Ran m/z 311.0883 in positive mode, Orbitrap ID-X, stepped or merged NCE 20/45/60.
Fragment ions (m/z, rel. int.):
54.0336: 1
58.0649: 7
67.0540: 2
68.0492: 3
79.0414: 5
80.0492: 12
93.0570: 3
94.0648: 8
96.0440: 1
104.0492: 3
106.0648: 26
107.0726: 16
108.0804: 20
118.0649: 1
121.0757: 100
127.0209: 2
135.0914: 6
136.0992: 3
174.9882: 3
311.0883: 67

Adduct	[M+H]+
Neutral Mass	310.0810
Precursor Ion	C14H19N2O2S2+
Formula	C14H18N2O2S2
Rdbe	7
Groups	sulfonamide, pyridine, thiophene
Smiles	Cc1cc(S(=O)(=O)N(C)C(C)c2cccnc2)sc1C
